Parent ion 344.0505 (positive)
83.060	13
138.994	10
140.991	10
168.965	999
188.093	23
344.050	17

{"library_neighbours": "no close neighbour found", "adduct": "[M+H]+", "neutral_mass": "343.0433", "formula": "C15H14BrN5", "fragments": "168.965 C7H6Br+", "smiles": "Cc1cnn(-c2cc(NCc3ccc(Br)cc3)ncn2)c1", "instrument": "Orbitrap ID-X", "collision_energy": "NCE 45"}
